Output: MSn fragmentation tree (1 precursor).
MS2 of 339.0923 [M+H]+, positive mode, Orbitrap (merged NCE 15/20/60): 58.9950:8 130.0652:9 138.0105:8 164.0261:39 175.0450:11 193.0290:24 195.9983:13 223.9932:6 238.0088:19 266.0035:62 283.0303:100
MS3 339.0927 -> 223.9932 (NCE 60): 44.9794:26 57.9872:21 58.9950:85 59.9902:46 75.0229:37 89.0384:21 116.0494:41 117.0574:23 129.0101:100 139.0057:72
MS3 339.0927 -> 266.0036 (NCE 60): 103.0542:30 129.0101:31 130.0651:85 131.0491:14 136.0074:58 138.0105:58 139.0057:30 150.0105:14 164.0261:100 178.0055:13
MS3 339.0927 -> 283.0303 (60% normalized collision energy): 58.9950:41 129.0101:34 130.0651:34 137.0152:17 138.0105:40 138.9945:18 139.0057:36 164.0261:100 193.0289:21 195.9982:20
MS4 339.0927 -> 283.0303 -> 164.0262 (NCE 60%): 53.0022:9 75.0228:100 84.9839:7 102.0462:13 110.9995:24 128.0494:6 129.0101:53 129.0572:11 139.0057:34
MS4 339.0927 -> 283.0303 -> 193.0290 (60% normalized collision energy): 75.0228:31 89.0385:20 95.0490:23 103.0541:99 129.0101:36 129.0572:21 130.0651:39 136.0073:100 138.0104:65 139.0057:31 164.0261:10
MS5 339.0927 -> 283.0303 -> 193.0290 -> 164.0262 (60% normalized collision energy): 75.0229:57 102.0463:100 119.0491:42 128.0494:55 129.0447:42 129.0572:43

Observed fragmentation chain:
C16H20ClN2O2S+ -(C6H13NO)-> C10H7ClNOS+
C16H20ClN2O2S+ -(C4H11N)-> C12H9ClNO2S+
C16H20ClN2O2S+ -(C4H8)-> C12H12ClN2O2S+ -(C3H5NO2S)-> C9H7ClN+
C16H20ClN2O2S+ -(C4H8)-> C12H12ClN2O2S+ -(C2H4NOS)-> C10H8ClNO+ -(CHO)-> C9H7ClN+
What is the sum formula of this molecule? C16H19ClN2O2S
Candidate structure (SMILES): CC(C)(C)NC(=O)CSCc1cc(-c2ccc(Cl)cc2)no1
